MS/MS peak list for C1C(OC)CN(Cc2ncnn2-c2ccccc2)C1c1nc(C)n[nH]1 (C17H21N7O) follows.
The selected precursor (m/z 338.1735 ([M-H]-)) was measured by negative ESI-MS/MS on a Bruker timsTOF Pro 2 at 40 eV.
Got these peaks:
Dominant, above 30% of base peak: 117.0455, 95.0492 | Intermediate, 5-30%: 161.0827, 159.0680, 134.0720, 132.0564, 209.0830, 82.0411, 193.1095, 213.0903, 156.0567, 147.0670, 184.0871, 92.0504 | Minor, below 5%: 96.0567, 197.0823
